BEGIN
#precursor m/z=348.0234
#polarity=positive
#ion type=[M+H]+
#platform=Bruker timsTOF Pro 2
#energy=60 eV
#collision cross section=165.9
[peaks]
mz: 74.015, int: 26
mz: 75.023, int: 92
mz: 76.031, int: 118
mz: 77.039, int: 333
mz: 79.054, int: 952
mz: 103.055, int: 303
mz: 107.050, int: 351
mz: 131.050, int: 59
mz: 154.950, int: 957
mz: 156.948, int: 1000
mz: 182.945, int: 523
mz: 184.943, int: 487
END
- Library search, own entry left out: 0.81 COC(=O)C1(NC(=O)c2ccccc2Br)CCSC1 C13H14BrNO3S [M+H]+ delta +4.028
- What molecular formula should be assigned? C16H14BrNO3
- Fragment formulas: 182.945 C7H4BrO+; 154.950 C6H4Br+; 79.054 C6H7+
- Which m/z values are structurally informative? 77.039 = phenyl
- Give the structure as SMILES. O=C(O)CC(NC(=O)c1ccccc1Br)c1ccccc1
